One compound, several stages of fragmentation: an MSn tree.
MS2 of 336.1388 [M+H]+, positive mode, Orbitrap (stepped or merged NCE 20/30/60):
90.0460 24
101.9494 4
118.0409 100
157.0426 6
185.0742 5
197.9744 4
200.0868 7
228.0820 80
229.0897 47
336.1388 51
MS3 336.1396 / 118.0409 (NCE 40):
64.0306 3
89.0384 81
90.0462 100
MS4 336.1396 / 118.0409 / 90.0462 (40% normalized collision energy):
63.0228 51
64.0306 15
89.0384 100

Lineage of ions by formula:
C21H19FNO2+, minus C13H13FNO gives C8H6O+, minus CO gives C7H6+
formula: C21H18FNO2
smiles: Cc1cccc(OCc2ccc(C(=O)Nc3ccc(F)cc3)cc2)c1
name: N-(4-fluorophenyl)-4-[(3-methylphenoxy)methyl]benzamide
